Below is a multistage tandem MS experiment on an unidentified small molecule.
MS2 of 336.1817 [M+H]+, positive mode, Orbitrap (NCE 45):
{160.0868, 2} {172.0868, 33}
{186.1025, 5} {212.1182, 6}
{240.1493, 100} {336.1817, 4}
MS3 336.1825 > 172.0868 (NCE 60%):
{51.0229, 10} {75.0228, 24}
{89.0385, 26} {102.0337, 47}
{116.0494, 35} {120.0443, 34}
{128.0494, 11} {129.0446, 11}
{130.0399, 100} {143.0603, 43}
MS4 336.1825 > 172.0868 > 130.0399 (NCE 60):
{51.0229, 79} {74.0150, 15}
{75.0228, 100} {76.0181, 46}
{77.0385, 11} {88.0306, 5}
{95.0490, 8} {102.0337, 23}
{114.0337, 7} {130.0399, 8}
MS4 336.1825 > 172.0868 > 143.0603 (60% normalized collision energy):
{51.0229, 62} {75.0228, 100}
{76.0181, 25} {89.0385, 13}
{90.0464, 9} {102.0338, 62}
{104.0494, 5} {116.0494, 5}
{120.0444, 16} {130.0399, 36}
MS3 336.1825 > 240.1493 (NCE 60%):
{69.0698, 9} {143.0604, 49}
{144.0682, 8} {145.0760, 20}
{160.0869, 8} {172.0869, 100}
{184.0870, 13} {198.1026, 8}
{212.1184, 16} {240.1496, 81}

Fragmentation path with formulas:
C19H22N5O+ -(C9H12N2O)-> C10H10N3+ -(C3H6)-> C7H4N3+
C19H22N5O+ -(C9H12N2O)-> C10H10N3+ -(CH3N)-> C9H7N2+
C19H22N5O+ -(C4H4N2O)-> C15H18N3+
FORMULA	C19H21N5O
SMILES	c1cnc(OCC2CCN(c3nnc(C)c4ccccc34)CC2)cn1
NAME	1-methyl-4-{4-[(pyrazin-2-yloxy)methyl]piperidin-1-yl}phthalazine
